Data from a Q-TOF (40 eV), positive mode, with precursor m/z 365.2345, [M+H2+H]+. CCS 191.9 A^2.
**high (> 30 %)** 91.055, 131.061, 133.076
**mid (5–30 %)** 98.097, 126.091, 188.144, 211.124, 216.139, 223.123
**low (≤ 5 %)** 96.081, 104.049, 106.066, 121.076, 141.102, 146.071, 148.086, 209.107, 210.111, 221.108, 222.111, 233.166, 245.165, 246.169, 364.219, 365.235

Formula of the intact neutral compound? C22H26N4O
functional_groups: amide; tertiary amine; benzene ring; pyridine; piperidine; pyrazole
Connectivity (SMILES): CC1(C(=O)NCc2cnn3ccccc23)CCN(Cc2ccccc2)CC1
What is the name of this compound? 1-benzyl-4-methyl-N-({pyrazolo[1,5-a]pyridin-3-yl}methyl)piperidine-4-carboxamide
